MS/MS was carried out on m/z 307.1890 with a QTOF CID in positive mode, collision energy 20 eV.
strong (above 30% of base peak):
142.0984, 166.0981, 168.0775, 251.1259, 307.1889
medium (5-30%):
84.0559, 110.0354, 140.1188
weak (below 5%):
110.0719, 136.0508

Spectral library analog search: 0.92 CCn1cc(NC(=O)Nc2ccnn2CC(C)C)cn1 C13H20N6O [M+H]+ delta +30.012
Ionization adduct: [M+H]+
Based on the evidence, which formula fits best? C14H22N6O2
Give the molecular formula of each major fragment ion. 251.1259 C10H15N6O2+; 166.0981 C8H12N3O+; 142.0984 C6H12N3O+
Write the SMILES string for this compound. n1ccc(NC(=O)Nc2cnn(CCOC)c2)n1CC(C)C
